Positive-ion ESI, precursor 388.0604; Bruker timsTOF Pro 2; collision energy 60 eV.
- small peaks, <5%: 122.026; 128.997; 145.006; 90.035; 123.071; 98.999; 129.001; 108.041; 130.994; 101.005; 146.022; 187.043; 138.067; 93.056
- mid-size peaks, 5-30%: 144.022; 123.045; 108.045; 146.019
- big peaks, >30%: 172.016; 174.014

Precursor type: [M+H]+. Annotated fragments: 172.016 C7H7ClNO2+; 144.022 C6H7ClNO+; 123.045 C7H7O2+. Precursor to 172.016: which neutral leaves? C9H12O4S. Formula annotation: C16H18ClNO6S. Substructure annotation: methoxy, aniline nitrogen, sulfonamide, benzene ring, aryl chloride. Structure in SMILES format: COc1ccc(OC)c(S(=O)(=O)Nc2cc(OC)c(Cl)cc2OC)c1.
